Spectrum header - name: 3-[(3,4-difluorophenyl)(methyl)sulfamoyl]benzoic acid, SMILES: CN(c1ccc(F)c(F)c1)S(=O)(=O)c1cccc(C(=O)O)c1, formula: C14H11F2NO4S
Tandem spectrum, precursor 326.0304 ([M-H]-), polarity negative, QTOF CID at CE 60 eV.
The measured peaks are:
major: 142.048 [C7H6F2N-], 113.021 [C6H3F2-], 140.032 [C7H4F2N-]
moderate: 93.016
minor: 63.963 [O2S-]
